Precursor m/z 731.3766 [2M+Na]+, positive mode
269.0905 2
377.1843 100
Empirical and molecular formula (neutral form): C21H26N2O3
From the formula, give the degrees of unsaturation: 10
Structure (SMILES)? CC(=O)NC(Cc1c[nH]c2ccccc12)C(=O)OCC1CC2CCC1C2
Instrument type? Bruker timsTOF Pro 2
CE: 40 eV
Collision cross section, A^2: 271.4
